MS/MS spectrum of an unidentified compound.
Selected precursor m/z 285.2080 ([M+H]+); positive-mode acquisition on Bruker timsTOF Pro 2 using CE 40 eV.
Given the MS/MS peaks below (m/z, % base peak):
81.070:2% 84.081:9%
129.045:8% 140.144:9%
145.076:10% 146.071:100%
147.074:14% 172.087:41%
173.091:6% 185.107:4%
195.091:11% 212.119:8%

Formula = C17H24N4
Groups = secondary amine, aniline nitrogen, benzene ring, piperidine, pyrimidine
Smiles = CC1(C)CC(Nc2ncnc3ccccc23)CC(C)(C)N1
